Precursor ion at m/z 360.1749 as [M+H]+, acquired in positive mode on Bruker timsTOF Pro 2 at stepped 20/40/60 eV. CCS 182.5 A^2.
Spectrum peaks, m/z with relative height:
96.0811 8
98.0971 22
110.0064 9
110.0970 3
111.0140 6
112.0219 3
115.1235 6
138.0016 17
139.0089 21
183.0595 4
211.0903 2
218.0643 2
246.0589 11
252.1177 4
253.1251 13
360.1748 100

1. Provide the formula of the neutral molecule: C19H25N3O2S
2. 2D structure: Cc1ccc(OCc2nc(CC(=O)NCCC3CCNC3)cs2)cc1
